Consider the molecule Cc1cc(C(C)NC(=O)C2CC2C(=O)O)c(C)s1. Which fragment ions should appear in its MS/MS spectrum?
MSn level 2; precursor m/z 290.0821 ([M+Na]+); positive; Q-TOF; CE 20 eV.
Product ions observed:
> 290.0823 (100%) (C13H17NNaO3S+)
> 178.0670 (26%) (C8H13NNaS+)
> 152.0322 (41%) (C5H7NNaO3+)
> 139.0576 (23%) (C8H11S+)
> 135.0049 (13%) (C5H4NaO3+)
CCS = 223.8
